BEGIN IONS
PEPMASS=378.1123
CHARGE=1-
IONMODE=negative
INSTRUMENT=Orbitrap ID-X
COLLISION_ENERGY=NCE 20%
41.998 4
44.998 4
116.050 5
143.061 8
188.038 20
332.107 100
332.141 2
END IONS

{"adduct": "[M+HCOO]-", "candidate_formulas": "C11H20ClN7OS (+0.7 ppm), C16H19N3O3S (-1.8 ppm), C9H22ClFN5O3P (+2.4 ppm), C24H15NO (-3.8 ppm), C9H25ClN5O2PS (-4.2 ppm); 35 CHNOPSFCl formulas within 5 ppm", "formula": "C16H19N3O3S", "fragments": "332.107 C16H18N3O3S-; 188.038 C7H10NO3S-; 143.061 C9H7N2-", "neutral_losses": "CH2O2 (formic acid from the adduct) to 332.107", "smiles": "O=C(NCC1CCCS(=O)(=O)C1)c1ccnn1-c1ccccc1"}
